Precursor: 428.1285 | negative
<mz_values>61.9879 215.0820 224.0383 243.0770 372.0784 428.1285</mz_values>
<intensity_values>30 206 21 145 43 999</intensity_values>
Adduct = [M-H]-
Neutral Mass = 429.1358
Formula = C21H23N3O5S
Fragments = 243.0770 C13H11N2O3-, 215.0820 C12H11N2O2-
Groups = amide; methoxy; aniline nitrogen; sulfonamide; benzene ring
Smiles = COc1ccc(-c2c(C)noc2NC(C)=O)cc1S(=O)(=O)N(C)c1ccc(C)cc1
Name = N-(4-{4-METHOXY-3-[METHYL(4-METHYLPHENYL)SULFAMOYL]PHENYL}-3-METHYL-1,2-OXAZOL-5-YL)ACETAMIDE
Instrument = Orbitrap ID-X
Collision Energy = NCE 20
